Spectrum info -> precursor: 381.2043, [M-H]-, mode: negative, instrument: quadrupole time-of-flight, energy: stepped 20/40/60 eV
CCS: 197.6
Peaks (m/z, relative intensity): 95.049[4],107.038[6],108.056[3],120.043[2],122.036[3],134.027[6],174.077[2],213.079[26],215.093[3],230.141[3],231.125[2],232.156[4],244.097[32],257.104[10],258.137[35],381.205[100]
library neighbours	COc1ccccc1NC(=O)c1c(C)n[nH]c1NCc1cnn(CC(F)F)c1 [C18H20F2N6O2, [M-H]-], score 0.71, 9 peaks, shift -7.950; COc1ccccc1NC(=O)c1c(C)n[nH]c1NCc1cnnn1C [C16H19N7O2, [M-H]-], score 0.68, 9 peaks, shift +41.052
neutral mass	382.2117
formula	C20H26N6O2
precursor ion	C20H25N6O2-
rdbe	11
smiles	COc1ccccc1NC(=O)c1c(C)n[nH]c1NCc1ccnn1CC(C)C
